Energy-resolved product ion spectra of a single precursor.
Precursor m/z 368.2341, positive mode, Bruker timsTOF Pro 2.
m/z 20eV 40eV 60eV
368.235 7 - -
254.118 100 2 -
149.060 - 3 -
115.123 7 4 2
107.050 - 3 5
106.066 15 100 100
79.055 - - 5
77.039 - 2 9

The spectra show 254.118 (C16H16NO2+) as the strongest signal at low energy, with 106.066 (C7H8N+) taking its place at high energy.
adduct	[M+H]+
fragments	254.118 C16H16NO2+, 106.066 C7H8N+
formula	C22H29N3O2
smiles	CCN1CCN(Cc2ccc(NC(=O)CCOc3ccccc3)cc2)CC1
